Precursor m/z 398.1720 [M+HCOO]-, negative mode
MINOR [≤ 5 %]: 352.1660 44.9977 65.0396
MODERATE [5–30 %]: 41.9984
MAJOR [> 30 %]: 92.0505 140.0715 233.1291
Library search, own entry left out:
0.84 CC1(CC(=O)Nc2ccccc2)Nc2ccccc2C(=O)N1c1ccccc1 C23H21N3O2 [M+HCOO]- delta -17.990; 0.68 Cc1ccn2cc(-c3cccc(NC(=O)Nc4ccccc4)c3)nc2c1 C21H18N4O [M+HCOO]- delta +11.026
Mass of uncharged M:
353.1739
Write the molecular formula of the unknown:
C20H23N3O3
Any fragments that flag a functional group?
41.9984 = cyanate
Detected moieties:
urea, carbamate, benzene ring
Give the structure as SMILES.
O=C(Nc1ccccc1)NC1CCCC(OC(=O)Nc2ccccc2)C1
Instrument:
Orbitrap ID-X, MSn scans merged into one pseudo-MS2
Collision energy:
NCE 15/20/40/60 merged
